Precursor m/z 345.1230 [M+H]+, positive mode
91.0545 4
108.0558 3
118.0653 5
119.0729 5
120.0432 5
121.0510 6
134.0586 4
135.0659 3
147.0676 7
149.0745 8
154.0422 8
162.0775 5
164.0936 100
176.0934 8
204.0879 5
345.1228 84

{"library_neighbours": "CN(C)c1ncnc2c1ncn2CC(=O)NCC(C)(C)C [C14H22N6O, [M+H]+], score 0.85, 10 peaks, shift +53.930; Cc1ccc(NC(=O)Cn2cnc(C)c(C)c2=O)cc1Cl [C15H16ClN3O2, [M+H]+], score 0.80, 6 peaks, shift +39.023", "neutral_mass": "344.1152", "candidate_formulas": "C16H17ClN6O (+1.4 ppm), C17H12N8O (+6.7 ppm), C13H21ClN6OS (-8.4 ppm); 81 CHNOPSFCl formulas within 10 ppm", "formula": "C16H17ClN6O", "fragments": "176.0934 C8H10N5+; 164.0936 C7H10N5+; 154.0422 C8H9ClN+", "smiles": "Cc1ccc(NC(=O)Cn2cnc3c(N(C)C)ncnc32)cc1Cl", "name": "N-(3-chloro-4-methylphenyl)-2-[6-(dimethylamino)-9H-purin-9-yl]acetamide", "instrument": "Bruker timsTOF Pro 2", "collision_energy": "stepped 20/40/60 eV", "ccs": "186.6"}
